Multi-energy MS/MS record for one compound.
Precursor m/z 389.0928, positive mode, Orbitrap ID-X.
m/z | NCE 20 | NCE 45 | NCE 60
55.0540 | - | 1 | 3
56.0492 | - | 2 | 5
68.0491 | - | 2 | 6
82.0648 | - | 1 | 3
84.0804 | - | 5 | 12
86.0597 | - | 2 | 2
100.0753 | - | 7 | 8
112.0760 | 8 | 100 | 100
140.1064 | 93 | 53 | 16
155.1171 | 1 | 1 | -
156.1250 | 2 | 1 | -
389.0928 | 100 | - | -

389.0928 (C16H22ClN2O5S+) dominates at low energy and 112.0760 (C6H10NO+) at high energy.
{"adduct": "[M+H]+", "formula": "C16H21ClN2O5S", "smiles": "O=C(O)c1cc(Cl)c(C)c(S(=O)(=O)NCC2(N3CCOCC3)CC2)c1"}
